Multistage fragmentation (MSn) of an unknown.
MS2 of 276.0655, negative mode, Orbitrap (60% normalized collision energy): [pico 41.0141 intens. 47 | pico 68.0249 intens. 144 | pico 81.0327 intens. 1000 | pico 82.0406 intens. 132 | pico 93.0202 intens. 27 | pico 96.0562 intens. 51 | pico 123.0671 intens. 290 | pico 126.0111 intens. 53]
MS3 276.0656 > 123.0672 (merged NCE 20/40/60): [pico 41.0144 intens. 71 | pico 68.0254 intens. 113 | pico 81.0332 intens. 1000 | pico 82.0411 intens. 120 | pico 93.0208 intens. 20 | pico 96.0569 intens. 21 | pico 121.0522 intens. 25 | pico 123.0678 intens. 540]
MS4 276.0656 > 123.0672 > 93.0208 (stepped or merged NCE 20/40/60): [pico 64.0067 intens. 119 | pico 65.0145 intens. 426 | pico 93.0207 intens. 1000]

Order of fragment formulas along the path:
C12H11ClN5O- -(C7H4ClNO)-> C5H7N4- -(C2H6)-> C3HN4-
adduct: [M-H]-
formula: C12H12ClN5O
smiles: O=C(Nc1ccccc1Cl)N1CCn2cnnc2C1
